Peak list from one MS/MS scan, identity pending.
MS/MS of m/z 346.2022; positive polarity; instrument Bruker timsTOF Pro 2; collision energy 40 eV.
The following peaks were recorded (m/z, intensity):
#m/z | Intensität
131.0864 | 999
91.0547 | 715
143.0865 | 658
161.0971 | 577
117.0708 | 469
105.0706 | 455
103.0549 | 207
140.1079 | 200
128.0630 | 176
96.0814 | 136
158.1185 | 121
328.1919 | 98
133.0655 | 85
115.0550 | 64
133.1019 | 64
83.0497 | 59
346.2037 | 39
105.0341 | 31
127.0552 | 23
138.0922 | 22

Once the [M+H]+ adduct is accounted for, M = 346.2022 - 1.0073 = 345.1949 Da.
Accurate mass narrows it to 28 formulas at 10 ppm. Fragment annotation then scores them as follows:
C20H27NO4 +2.7 ppm, 98%
C18H24FN5O -4.5 ppm, 96%
C14H28N5O3P +5.6 ppm, 86%
C13H24FN7O3 +7.1 ppm, 86%
Equal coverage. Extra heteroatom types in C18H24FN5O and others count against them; C20H27NO4 stands (+2.7 ppm, RDBE 8).
Diagnostic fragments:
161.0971 C11H13O+, loss of C9H15NO3
143.0865 C11H11+, loss of C9H17NO4
131.0864 C10H11+, loss of C10H17NO4
117.0708 C9H9+, loss of C11H19NO4
105.0706 C8H9+, loss of C12H19NO4
103.0549 C8H7+, loss of C12H21NO4
91.0547 C7H7+, loss of C13H21NO4
ID: O=C(O)CCC1CCCN(C(=O)C2(c3ccccc3)CCOCC2)C1  FORMULA: C20H27NO4
